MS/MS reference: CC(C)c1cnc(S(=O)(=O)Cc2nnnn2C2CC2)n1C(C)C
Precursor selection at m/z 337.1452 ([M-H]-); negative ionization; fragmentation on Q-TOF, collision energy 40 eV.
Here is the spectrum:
| m/z | rel. int. | ion |
|---|---|---|
| 93.0449 | 26 |  |
| 108.0688 | 159 | C6H8N2- |
| 109.0771 | 294 | C6H9N2- |
| 119.0483 | 23 |  |
| 125.0680 | 23 |  |
| 132.0566 | 23 |  |
| 133.0762 | 37 | C8H9N2- |
| 147.0804 | 653 |  |
| 149.1078 | 30 | C9H13N2- |
| 151.1252 | 85 | C9H15N2- |
| 159.0886 | 27 |  |
| 174.1044 | 21 |  |
| 176.1203 | 219 |  |
| 188.1162 | 38 |  |
| 204.1143 | 141 |  |
| 212.0509 | 113 |  |
| 252.0815 | 89 |  |
| 294.1282 | 999 |  |
Collision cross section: 178.8
